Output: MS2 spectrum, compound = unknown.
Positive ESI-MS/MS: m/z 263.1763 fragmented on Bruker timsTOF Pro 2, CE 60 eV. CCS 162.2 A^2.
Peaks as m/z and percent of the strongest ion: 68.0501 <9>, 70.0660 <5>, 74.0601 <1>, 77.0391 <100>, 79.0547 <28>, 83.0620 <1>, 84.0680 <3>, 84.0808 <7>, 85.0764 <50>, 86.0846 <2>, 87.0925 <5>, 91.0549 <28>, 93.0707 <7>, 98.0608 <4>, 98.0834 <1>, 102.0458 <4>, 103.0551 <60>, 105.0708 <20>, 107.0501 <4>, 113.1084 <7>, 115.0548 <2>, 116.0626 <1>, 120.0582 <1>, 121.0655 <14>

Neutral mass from [M+H]+: 263.1763 - 1.0073 = 262.1690 Da.
Accurate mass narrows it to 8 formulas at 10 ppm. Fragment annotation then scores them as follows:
C8H22N8S +0.8 ppm, 31%
C12H23FN2O3 -0.9 ppm, 22%
C15H22N2O2 +3.4 ppm, 95%
C8H19FN8O +9.3 ppm, 33%
C12H26N2O2S -9.4 ppm, 22%
C15H22N2O2 explains the most fragment signal, so it is taken as the formula (+3.4 ppm, 6 rings plus double bonds).
The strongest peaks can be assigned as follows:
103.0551 C8H7+, loss of C7H16N2O2
91.0549 C7H7+, loss of C8H16N2O2; benzyl/tropylium
85.0764 C4H9N2+, loss of C11H14O2
79.0547 C6H7+, loss of C9H16N2O2
77.0391 C6H5+, loss of C9H18N2O2; phenyl
Fragment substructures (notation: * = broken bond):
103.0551 *c1ccccc1CC
91.0549 *Cc1ccccc1*
85.0764 *N1CCNCC1
79.0547 *c1ccccc1*
The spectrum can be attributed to 2-(2-ethylphenoxy)-1-(piperazin-1-yl)propan-1-one, C15H22N2O2, CCc1ccccc1OC(C)C(=O)N1CCNCC1.
